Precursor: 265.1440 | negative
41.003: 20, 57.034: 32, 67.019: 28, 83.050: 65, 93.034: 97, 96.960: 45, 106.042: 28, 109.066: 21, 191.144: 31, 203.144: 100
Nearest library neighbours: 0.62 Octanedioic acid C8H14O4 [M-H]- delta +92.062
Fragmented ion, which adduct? [M-H]-
Give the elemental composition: C15H22O4
Name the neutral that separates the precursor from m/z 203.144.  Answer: CH2O3
What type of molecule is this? Prenol lipids / Terpene lactones
Which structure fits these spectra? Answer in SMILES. CC1=C2CC3(C)C(C)CCCC3C(O)C2(O)OC1=O
What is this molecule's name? (4aR,5S)-9,9a-dihydroxy-3,4a,5-trimethyl-5,6,7,8,8a,9-hexahydro-4H-benzo[f][1]benzofuran-2-one
MS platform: Orbitrap ID-X
Collision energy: NCE 60%
